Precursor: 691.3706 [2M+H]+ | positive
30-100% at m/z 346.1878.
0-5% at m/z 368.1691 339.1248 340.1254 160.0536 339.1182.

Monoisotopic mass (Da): 345.1801. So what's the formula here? C17H23N5O3. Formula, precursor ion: C34H47N10O6+. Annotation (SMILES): COC(=O)N1CCC(C(C)NC(=O)c2cnn3ccc(C)nc23)CC1. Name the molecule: methyl 4-[1-({5-methylpyrazolo[1,5-a]pyrimidin-3-yl}formamido)ethyl]piperidine-1-carboxylate. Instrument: Bruker timsTOF Pro 2. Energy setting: 20 eV. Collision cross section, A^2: 245.4.
